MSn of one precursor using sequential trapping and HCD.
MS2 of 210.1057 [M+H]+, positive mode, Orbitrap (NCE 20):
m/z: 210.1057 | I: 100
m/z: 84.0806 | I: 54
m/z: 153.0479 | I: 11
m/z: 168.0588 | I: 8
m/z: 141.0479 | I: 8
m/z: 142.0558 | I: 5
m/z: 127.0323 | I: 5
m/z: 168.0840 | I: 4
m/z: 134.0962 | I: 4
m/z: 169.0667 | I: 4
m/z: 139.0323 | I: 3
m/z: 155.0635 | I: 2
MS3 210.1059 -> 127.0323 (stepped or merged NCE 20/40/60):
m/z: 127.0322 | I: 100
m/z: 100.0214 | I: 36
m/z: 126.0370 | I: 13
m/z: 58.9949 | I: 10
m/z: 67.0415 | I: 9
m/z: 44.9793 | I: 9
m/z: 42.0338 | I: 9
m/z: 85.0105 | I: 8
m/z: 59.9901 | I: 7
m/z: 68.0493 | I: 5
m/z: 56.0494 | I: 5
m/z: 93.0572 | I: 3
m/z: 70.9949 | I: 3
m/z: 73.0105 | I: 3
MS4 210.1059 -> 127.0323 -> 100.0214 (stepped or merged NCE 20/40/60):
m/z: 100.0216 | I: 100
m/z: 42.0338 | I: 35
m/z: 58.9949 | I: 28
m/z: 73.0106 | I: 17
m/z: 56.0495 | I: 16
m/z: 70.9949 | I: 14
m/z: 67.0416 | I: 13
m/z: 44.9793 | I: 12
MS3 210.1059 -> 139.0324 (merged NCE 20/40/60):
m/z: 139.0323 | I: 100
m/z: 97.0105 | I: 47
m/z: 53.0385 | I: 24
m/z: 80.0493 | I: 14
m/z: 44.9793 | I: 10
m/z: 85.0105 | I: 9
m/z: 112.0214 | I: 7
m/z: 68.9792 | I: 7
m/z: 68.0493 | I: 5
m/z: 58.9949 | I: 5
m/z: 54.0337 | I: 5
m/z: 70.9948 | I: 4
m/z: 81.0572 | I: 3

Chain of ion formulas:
C10H16N3S+ -(C5H9N)-> C5H7N2S+ -(CHN)-> C4H6NS+
C10H16N3S+ -(C4H9N)-> C6H7N2S+
1. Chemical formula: C10H15N3S
2. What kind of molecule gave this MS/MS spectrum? Organoheterocyclic compounds > Azepines
3. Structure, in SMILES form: C1CN(CC=C)CCc2sc(N)nc21
4. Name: Talipexole
